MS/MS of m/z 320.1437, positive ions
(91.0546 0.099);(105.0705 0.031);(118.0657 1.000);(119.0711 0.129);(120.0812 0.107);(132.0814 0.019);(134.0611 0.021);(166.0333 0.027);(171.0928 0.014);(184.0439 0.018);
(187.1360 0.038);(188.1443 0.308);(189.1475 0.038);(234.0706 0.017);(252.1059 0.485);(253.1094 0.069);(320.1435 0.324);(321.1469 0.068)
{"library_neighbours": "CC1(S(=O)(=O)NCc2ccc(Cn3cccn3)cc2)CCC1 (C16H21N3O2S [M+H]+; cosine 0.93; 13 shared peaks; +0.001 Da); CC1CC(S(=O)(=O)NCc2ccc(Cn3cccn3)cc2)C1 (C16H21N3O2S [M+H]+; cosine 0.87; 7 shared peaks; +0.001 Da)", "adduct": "[M+H]+", "neutral_mass": "319.1354", "formula": "C16H21N3O2S", "fragments": "252.1059 C13H18NO2S+, 120.0812 C8H10N+, 118.0657 C8H8N+", "smiles": "CC1(CS(=O)(=O)NCc2ccc(Cn3cccn3)cc2)CC1", "name": "1-(1-methylcyclopropyl)-N-({4-[(1H-pyrazol-1-yl)methyl]phenyl}methyl)methanesulfonamide", "instrument": "Bruker timsTOF Pro 2", "collision_energy": "20 eV", "ccs": "171.2"}
